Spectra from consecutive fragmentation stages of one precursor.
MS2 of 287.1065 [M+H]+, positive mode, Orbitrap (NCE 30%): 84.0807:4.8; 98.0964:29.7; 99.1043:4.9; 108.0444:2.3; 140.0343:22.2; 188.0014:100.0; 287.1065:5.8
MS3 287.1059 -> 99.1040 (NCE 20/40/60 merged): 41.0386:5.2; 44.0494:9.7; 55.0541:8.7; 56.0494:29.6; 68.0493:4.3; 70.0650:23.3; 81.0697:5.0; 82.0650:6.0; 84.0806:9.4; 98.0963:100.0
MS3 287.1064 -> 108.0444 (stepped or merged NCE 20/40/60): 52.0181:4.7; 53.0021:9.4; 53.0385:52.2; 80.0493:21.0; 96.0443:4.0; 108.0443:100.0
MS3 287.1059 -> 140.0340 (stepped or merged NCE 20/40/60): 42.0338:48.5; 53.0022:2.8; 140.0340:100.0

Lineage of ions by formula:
C12H19N2O4S+ -(C6H6NO4S)-> C6H13N+
C12H19N2O4S+ -(C6H13NO3S)-> C6H6NO+
1. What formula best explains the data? C12H18N2O4S
2. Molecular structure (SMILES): CC1CCCN(S(=O)(=O)c2cc(C(=O)O)n(C)c2)C1
3. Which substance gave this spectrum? 1-METHYL-4-[(3-METHYLPIPERIDIN-1-YL)SULFONYL]-1H-PYRROLE-2-CARBOXYLIC ACID
